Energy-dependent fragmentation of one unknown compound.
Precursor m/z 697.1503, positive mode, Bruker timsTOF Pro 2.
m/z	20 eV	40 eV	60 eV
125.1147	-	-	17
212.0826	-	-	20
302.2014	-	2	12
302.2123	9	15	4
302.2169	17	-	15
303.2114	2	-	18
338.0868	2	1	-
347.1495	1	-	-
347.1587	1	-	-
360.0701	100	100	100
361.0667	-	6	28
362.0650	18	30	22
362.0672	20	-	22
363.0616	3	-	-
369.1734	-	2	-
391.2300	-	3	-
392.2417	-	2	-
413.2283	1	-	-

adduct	[2M+Na]+
formula	C16H14ClF2N3O
smiles	CC12CC(CN1c1cnn(-c3ccc(F)cc3F)c(=O)c1Cl)C2
